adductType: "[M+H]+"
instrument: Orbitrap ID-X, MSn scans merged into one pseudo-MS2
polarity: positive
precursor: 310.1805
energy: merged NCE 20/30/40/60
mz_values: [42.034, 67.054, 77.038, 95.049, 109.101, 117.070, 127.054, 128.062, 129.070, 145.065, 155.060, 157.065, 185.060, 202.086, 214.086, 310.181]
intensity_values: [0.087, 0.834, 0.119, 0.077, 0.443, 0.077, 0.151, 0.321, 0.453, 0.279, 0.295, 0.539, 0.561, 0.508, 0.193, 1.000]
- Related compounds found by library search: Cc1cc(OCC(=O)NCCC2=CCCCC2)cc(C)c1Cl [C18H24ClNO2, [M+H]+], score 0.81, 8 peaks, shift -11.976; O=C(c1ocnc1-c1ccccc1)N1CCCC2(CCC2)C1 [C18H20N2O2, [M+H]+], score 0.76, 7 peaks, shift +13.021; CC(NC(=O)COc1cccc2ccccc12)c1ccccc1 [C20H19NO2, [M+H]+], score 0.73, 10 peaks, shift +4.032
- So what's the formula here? C20H23NO2
- Elemental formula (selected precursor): C20H24NO2+
- Which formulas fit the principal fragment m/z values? 202.086 C12H12NO2+, 185.060 C12H9O2+, 157.065 C11H9O+, 145.065 C10H9O+, 129.070 C10H9+, 128.062 C10H8+, 109.101 C8H13+, 67.054 C5H7+
- Loss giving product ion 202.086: C8H12
- Which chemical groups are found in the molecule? amide; benzene ring
- Structure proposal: O(CC(=O)NCCC1=CCCCC1)c1ccc2ccccc2c1
